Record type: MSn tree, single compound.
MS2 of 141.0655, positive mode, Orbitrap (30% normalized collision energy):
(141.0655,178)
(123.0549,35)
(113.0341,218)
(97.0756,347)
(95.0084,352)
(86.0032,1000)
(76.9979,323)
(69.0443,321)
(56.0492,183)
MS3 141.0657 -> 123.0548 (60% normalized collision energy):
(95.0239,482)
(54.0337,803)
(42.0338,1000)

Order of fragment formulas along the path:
C6H9N2O2+ -(H2O)-> C6H7N2O+
{"adduct": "[M+H]+", "formula": "C6H8N2O2", "name": "1-Ethyl-1H-pyrazole-4-carboxylic acid", "smiles": "n1cc(C(=O)O)cn1CC"}
